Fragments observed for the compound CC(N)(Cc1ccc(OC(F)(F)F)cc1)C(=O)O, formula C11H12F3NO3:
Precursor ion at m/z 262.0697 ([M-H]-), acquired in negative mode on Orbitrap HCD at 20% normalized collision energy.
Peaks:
84.9901 <5> "CF3O-"
86.0241 <32> "C3H4NO2-"
175.0368 <5>
245.0423 <5> "C11H8F3O3-"
262.0688 <100> "C11H11F3NO3-"
